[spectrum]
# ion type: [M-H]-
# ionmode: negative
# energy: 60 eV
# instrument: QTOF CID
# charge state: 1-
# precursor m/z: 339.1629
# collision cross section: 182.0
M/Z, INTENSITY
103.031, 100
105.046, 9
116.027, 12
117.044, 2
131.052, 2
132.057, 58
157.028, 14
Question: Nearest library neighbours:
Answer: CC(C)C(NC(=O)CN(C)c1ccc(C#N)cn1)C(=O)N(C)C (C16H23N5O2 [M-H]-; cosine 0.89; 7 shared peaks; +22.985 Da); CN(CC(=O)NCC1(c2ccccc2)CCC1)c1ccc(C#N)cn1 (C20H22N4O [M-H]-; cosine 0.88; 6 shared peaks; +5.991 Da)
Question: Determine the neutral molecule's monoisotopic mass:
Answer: 340.1699
Question: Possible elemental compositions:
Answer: C19H21FN4O (+0.7 ppm), C16H30F2OS2 (-1.3 ppm), C16H22F2N4O2 (-2.7 ppm), C16H27F3O2S (+5.3 ppm), C15H29FO5S (-5.3 ppm); 43 CHNOPSFCl formulas within 10 ppm
Question: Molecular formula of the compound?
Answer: C19H21FN4O
Question: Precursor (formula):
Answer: C19H20FN4O-
Question: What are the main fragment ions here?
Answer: 157.028 C8H3N3O-; 132.057 C7H6N3-; 103.031 C6H3N2-
Question: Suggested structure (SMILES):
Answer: CN(CC(=O)NCC(C)(C)c1ccc(F)cc1)c1ccc(C#N)cn1
Question: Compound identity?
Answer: 2-[(5-cyanopyridin-2-yl)(methyl)amino]-N-[2-(4-fluorophenyl)-2-methylpropyl]acetamide
